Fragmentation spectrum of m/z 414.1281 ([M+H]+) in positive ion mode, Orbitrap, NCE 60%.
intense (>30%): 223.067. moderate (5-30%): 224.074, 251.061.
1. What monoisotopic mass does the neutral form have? 413.1209
2. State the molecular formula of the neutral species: C21H20FN3O3S
3. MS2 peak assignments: 251.061 C15H8FN2O+; 223.067 C14H8FN2+
4. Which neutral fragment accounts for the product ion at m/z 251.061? C6H13NO2S
5. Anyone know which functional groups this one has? ester; amide; methoxy; thioether; benzene ring; pyridine; aryl fluoride
6. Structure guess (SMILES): COC(=O)C(CCSC)NC(=O)c1cc(-c2ccccn2)nc2cc(F)ccc12
